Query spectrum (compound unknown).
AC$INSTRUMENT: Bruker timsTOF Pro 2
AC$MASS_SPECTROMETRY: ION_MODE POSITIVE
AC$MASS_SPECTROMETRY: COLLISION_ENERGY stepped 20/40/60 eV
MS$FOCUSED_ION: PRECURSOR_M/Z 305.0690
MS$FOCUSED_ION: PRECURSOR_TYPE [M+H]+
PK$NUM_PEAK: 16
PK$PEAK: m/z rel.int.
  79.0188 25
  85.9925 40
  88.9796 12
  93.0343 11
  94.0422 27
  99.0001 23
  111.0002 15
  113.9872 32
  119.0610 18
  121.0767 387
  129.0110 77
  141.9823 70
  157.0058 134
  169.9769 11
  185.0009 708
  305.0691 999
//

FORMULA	C15H13ClN2O3
GROUPS	amide; phenol; methoxy; benzene ring; pyridine; aryl chloride
SMILES	COc1cc(C(=O)N2CCc3cnccc32)cc(Cl)c1O
